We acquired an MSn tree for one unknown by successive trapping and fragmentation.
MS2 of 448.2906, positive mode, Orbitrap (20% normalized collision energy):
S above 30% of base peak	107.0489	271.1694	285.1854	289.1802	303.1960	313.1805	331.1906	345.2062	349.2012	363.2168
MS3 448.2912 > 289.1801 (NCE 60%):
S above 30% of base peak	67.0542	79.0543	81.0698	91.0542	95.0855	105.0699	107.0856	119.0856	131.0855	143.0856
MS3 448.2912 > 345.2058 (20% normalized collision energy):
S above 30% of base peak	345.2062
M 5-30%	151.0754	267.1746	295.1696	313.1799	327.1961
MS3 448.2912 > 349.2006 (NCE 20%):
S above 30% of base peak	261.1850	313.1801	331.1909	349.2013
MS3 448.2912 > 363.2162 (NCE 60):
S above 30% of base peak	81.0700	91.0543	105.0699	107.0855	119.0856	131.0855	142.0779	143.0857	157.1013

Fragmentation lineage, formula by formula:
C22H42NO8+ -(C4H17NO5)-> C18H25O3+
C22H42NO8+ -(CH13NO4)-> C21H29O4+
C22H42NO8+ -(C2H13NO3)-> C20H29O5+
C22H42NO8+ -(CH11NO3)-> C21H31O5+
Adduct: [M+NH4]+
Formula: C22H38O8
Smiles: COC1OC(OC)C(O)(CCC2(C)C(C)CCC3(C)C2CC(O)C(O)C32CO2)C1O
